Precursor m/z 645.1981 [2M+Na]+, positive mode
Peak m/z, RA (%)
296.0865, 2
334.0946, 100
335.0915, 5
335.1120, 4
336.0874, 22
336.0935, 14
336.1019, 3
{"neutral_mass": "311.1037", "formula": "C14H18ClN3O3", "precursor_ion": "C28H36Cl2N6NaO6+", "instrument": "Bruker timsTOF Pro 2", "collision_energy": "40 eV", "ccs": "235.3"}
